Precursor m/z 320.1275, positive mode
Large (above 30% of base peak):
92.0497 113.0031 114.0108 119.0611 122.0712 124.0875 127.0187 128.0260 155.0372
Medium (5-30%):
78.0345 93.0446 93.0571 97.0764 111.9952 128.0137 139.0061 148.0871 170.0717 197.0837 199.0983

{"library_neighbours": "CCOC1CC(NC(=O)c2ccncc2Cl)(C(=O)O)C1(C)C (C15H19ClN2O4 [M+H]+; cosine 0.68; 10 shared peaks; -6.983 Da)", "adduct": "[M+H]+", "neutral_mass": "319.1200", "candidate_formulas": "C7H20Cl2FN9 (-0.2 ppm), C15H18ClN5O (+0.7 ppm), C18H19F2NS (-1.3 ppm), C8H14F5N7O (+7.0 ppm), C14H19F2NO5 (-9.1 ppm); 52 CHNOPSFCl formulas within 10 ppm", "formula": "C15H18ClN5O", "fragments": "155.0372 C7H8ClN2+, 124.0875 C6H10N3+, 119.0611 C7H7N2+", "smiles": "CN(C)c1nccc(C2CN(c3ccncc3Cl)CCO2)n1", "instrument": "Bruker timsTOF Pro 2", "collision_energy": "60 eV", "ccs": "172.2"}
